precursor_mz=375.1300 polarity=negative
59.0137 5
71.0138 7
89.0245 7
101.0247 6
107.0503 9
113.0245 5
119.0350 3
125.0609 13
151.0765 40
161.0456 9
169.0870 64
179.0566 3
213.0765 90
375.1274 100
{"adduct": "[M-H]-", "formula": "C16H24O10", "neutral_losses": "C6H10O5 (an anhydrohexose) to 213.0765", "diagnostic_ions": "113.0245 = hexuronic-acid or hexose ring fragment, 59.0137 = acetate or sugar cross-ring ion", "np_class": "Terpenoids / Monoterpenoids / Iridoids monoterpenoids", "groups": "carboxylic acid, alcohol, glycoside", "name": "Mussaenosidic acid", "smiles": "CC1(O)CCC2C(C(=O)O)=COC(OC3OC(CO)C(O)C(O)C3O)C21", "instrument": "Orbitrap ID-X", "collision_energy": "20% (normalized)"}
